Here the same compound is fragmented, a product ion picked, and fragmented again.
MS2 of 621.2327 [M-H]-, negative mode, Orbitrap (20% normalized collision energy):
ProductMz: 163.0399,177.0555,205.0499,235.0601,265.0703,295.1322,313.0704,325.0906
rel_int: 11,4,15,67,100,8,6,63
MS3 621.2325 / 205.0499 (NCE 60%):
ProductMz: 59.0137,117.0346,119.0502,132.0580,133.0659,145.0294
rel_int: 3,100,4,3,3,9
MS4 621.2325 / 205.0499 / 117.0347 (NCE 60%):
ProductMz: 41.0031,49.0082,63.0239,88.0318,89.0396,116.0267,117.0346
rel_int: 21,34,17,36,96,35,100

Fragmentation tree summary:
C34H37O11-, minus C23H28O7 gives C11H9O4-, minus C3H4O3 gives C8H5O-
FORMULA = C34H38O11
SMILES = C(Cc1ccc(O)cc1)C(CC(=O)CCc1ccc(O)cc1)OC1OC(COC(=O)C=Cc2ccc(O)cc2)C(O)C(O)C1O
